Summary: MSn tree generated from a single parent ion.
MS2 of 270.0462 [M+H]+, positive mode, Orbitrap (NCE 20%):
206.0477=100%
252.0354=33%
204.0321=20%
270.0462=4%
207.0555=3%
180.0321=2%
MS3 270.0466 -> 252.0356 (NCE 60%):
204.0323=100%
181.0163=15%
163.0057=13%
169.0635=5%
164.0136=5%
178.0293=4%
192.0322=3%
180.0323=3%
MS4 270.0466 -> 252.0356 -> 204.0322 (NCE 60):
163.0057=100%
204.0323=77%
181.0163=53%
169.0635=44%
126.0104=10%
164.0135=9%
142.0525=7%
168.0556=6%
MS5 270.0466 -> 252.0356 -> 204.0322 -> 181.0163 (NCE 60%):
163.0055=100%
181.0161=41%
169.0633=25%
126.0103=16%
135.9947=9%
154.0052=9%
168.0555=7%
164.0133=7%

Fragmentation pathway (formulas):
C11H13ClN3OS+ -(H2O)-> C11H11ClN3S+ -(CH4S)-> C10H7ClN3+
{"formula": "C11H12ClN3OS", "smiles": "C[S+]([O-])CCNc1ccc2cc(Cl)cnc2n1"}
